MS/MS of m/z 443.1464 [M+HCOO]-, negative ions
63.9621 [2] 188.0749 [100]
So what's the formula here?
C19H24F2N2O3S
Identify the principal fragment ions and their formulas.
188.0749 C8H14NO2S-
Which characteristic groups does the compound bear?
sulfone; urea; benzene ring; aryl fluoride
What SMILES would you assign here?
O=C(NCC1CC1c1c(F)cccc1F)N1CCC2(CCC2)S(=O)(=O)CC1
Instrument:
Bruker timsTOF Pro 2
Energy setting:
40 eV
Collision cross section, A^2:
197.1
